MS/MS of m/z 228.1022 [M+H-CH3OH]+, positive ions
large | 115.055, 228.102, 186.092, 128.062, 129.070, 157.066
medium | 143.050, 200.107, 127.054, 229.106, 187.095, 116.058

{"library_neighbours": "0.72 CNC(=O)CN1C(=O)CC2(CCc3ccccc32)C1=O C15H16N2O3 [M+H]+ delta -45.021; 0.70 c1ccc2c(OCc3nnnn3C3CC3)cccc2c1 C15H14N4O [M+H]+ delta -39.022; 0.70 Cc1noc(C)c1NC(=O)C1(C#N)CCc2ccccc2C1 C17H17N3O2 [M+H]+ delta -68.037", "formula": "C15H17NO3", "smiles": "COCCN1C(=O)CC2(CCc3ccccc32)C1=O", "instrument": "Bruker timsTOF Pro 2", "collision_energy": "stepped 20/40/60 eV", "ccs": "148.2"}
